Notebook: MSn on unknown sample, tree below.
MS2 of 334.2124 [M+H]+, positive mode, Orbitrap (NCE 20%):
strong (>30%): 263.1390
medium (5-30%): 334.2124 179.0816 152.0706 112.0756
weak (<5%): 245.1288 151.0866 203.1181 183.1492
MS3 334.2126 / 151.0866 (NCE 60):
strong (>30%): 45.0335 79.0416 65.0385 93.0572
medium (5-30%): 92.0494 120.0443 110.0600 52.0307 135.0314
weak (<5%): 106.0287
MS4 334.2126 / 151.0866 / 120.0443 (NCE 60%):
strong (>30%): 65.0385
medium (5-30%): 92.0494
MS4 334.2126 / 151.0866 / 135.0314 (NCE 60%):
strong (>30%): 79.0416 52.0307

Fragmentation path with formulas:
C18H28N3O3+, minus C10H17NO2 gives C8H11N2O+, minus CH5N gives C7H6NO+
{"formula": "C18H27N3O3", "smiles": "COC(=O)C(c1cccnc1)N1CCC(CO)(NCC2CC2)CC1"}
